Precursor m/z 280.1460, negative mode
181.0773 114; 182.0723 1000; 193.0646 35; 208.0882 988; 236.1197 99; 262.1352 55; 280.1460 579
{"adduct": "[M-H]-", "formula": "C17H19N3O", "precursor_ion": "C17H18N3O-", "rdbe": "10", "smiles": "C1(Nc2c(C#N)cnc3ccc(C)cc23)CC(O)C1(C)C", "instrument": "Bruker timsTOF Pro 2", "collision_energy": "20 eV", "ccs": "169.0"}
